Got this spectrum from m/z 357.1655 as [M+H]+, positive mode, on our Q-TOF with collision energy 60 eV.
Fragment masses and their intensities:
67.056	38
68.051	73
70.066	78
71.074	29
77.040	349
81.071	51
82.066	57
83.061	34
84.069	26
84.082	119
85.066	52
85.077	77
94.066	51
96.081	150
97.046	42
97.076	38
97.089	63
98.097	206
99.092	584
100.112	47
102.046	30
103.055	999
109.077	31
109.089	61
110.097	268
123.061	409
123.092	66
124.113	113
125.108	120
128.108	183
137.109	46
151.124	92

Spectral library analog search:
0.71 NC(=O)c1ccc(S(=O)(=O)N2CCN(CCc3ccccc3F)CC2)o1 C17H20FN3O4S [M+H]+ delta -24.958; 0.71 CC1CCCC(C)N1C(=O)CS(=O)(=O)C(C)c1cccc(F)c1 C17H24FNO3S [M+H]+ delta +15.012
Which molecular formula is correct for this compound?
C17H25FN2O3S
MS2 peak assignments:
123.061 C8H8F+, 110.097 C7H12N+, 99.092 C5H11N2+
Functional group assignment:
alcohol; tertiary amine; sulfonamide; benzene ring; piperazine; aryl fluoride
Q: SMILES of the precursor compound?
O=S(=O)(CCc1ccc(F)cc1)N1CCN(C2CCCC2O)CC1
Identify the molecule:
2-{4-[2-(4-fluorophenyl)ethanesulfonyl]piperazin-1-yl}cyclopentan-1-ol
